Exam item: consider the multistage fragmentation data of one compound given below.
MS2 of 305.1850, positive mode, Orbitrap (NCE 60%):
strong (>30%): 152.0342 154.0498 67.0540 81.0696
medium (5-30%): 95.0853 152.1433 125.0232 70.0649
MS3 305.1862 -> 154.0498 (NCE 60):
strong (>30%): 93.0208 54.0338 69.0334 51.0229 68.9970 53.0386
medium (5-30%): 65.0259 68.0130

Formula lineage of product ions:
C17H25N2O3+ -(C10H17N)-> C7H8NO3+
{"adduct": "[M+H]+", "formula": "C17H24N2O3", "smiles": "COc1cc(=O)[nH]cc1C(=O)N1CCCC1C1CCCCC1", "name": "5-(2-cyclohexylpyrrolidine-1-carbonyl)-4-methoxy-1,2-dihydropyridin-2-one"}
